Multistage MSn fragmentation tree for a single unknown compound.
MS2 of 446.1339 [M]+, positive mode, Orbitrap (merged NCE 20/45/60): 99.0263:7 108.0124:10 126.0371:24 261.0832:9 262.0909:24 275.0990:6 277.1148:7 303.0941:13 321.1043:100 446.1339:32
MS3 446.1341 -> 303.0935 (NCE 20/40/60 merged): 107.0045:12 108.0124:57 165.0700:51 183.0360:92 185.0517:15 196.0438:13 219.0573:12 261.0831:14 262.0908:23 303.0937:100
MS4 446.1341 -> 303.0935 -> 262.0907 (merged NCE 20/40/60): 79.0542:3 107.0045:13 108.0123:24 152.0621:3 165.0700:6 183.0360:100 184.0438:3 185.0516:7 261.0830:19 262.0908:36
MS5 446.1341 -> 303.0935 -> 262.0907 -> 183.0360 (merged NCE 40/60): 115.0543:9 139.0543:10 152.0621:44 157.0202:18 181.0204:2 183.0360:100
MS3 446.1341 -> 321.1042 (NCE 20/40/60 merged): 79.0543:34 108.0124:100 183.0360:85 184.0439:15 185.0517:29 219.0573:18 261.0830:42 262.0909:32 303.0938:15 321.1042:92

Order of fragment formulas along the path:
C26H25NO2PS+ -(C6H9NOS)-> C20H16OP+ -(C2HO)-> C18H15P+ -(C6H7)-> C12H8P+
C26H25NO2PS+ -(C6H7NS)-> C20H18O2P+
formula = C26H25NO2PS+
smiles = Cc1ncsc1CCOC(=O)C[P+](c1ccccc1)(c1ccccc1)c1ccccc1
